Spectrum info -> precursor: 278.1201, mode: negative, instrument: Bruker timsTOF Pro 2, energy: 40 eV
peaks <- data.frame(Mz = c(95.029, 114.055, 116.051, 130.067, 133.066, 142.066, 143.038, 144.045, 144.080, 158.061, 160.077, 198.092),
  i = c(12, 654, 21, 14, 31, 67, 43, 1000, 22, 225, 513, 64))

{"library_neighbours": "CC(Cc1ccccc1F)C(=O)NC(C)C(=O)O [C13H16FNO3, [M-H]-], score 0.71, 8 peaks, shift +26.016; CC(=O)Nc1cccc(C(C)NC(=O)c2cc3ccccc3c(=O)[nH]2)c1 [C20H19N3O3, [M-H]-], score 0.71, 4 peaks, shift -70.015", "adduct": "[M-H]-", "candidate_formulas": "C15H18FNO3 (+1.1 ppm), C13H20F3NS (+1.9 ppm), C15H21NO2S (-6.9 ppm); 18 CHNOPSFCl formulas within 10 ppm", "formula": "C15H18FNO3", "fragments": "198.092 C13H12NO-; 160.077 C10H10NO-; 158.061 C10H8NO-; 144.045 C9H6NO-; 143.038 C9H5NO-; 142.066 C10H8N-; 133.066 C9H9O-; 114.055 C5H8NO2-", "smiles": "CC(CC(=O)N1CCC(C(=O)O)C1)c1ccccc1F"}
